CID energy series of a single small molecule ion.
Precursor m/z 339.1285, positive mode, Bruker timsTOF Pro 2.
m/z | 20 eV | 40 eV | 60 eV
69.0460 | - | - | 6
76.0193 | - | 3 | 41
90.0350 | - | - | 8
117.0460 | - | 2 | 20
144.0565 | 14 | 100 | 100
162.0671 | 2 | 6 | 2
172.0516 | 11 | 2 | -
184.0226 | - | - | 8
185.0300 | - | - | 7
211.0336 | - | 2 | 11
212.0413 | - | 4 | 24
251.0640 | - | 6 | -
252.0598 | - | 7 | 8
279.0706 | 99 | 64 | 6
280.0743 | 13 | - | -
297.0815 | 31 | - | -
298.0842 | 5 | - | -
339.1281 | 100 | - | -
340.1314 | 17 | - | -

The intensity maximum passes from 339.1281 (C18H19N4OS+) at low energy to 144.0565 (C8H6N3+) at high energy.
{"adduct": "[M+H]+", "formula": "C18H18N4OS", "smiles": "CC(C)Sc1ccccc1NC(=O)c1cc(-n2cccn2)ccn1"}
